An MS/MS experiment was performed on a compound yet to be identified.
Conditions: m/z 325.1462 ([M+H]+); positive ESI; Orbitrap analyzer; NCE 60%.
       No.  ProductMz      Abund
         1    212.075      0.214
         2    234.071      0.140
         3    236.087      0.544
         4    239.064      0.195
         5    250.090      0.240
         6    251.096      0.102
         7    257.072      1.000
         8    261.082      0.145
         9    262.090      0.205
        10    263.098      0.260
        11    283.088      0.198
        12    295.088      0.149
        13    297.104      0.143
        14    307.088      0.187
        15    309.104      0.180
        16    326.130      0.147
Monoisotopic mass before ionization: 324.1386. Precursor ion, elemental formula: C18H18FN4O+. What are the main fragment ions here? 263.098 C17H12FN2+, 257.072 C17H9N2O+, 236.087 C16H11FN+. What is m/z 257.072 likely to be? C17H9N2O+. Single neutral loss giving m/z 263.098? CH6N2O. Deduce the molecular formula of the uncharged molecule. C18H17FN4O. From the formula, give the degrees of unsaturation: 12. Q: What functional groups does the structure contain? amide, secondary amine, benzene ring, pyrrolidine, imidazole, aryl fluoride. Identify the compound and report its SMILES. NC(=O)c1cccc2[nH]c(-c3ccc(C4CCCN4)cc3F)nc12.
